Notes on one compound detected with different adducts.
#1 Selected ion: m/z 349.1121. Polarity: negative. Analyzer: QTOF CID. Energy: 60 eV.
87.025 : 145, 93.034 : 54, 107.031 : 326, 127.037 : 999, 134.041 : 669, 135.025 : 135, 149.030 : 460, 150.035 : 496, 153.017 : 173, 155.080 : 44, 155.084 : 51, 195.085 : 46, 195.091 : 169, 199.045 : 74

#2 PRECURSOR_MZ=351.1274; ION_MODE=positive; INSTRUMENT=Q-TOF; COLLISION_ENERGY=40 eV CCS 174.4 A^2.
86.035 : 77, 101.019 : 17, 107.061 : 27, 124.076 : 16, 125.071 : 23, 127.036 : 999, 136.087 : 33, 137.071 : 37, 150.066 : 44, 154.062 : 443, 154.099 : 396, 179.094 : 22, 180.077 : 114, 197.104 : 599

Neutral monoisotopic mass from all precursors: 350.1194 from 349.1121 as [M-H]-, 350.1201 from 351.1274 as [M+H]+.
Question: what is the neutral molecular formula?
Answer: C16H16F2N4O3
Question: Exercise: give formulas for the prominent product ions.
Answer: from the [M-H]- precursor, 153.017 C8H3F2O-, 135.025 C8H4FO-, 134.041 C8H5FN-, 127.037 C7H5F2-, 87.025 C7H3-
Question: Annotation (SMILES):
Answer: Nc1nnc(C23COCC2CN(C(=O)Cc2ccc(F)cc2F)C3)o1
